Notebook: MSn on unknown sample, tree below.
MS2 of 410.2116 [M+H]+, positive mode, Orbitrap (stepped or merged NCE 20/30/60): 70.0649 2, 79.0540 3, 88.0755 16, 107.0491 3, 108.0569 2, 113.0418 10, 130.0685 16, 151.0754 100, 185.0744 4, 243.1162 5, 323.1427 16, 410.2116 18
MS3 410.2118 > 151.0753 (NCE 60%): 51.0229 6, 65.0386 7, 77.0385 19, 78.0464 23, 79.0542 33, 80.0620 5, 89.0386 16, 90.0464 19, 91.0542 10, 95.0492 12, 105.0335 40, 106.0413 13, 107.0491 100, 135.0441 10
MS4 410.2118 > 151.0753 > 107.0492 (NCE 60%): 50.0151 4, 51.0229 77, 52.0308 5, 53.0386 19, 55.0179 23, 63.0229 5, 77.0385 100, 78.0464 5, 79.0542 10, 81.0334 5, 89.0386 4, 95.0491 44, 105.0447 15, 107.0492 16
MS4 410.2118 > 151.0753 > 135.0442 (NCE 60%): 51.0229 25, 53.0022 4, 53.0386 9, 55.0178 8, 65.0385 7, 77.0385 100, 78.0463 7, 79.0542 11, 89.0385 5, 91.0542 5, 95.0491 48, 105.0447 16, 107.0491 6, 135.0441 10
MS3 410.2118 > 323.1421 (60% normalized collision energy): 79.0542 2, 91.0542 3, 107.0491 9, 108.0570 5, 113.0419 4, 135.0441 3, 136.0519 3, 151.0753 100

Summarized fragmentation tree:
C20H32N3O4S+ -(C11H21N3O2S)-> C9H11O2+ -(C2H4O)-> C7H7O+
C20H32N3O4S+ -(C11H21N3O2S)-> C9H11O2+ -(CH4)-> C8H7O2+
C20H32N3O4S+ -(C4H9NO)-> C16H23N2O3S+
Formula	C20H31N3O4S
Smiles	COc1ccc(CNC(=O)NCC2(N3CCOCC3)CCSCC2)cc1OC
